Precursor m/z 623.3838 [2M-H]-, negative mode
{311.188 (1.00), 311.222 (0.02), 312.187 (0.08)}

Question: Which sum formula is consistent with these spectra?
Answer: C18H24N4O
Question: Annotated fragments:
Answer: 311.188 C18H23N4O-
Question: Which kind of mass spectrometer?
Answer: Bruker timsTOF Pro 2
Question: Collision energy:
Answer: 40 eV
Question: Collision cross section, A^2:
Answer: 251.0
